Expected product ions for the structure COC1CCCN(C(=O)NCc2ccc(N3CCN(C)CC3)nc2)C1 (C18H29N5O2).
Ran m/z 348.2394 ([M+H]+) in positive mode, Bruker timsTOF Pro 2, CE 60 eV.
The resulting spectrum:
92.0498 3 C6H6N+
105.0457 3 C6H5N2+
106.0657 6
119.0619 4 C7H7N2+
121.0769 3 C7H9N2+
132.0703 3 C8H8N2+
133.0406 8 C7H5N2O+
133.0766 12 C8H9N2+
134.0848 34 C8H10N2+
147.0913 2 C9H11N2+
160.1002 3 C10H12N2+
162.0672 4 C8H8N3O+
176.0825 100 C9H10N3O+
202.0983 8 C11H12N3O+
